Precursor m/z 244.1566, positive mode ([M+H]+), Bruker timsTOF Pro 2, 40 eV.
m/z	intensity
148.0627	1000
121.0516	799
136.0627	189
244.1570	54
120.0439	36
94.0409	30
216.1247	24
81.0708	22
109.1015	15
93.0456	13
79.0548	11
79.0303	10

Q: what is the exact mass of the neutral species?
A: 243.1484
Q: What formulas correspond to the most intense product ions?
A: 148.0627 C6H6N5+; 136.0627 C5H6N5+; 121.0516 C5H5N4+; 120.0439 C5H4N4+
Q: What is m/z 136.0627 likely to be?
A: C5H6N5+
Q: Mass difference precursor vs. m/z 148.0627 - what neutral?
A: C7H12
Q: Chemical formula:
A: C13H17N5
Q: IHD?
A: 8
Q: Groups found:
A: aniline nitrogen
Q: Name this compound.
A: N-[2-(cyclohex-1-en-1-yl)ethyl]-[1,2,4]triazolo[4,3-b]pyridazin-6-amine
Q: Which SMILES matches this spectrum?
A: C1=C(CCNc2ccc3nncn3n2)CCCC1
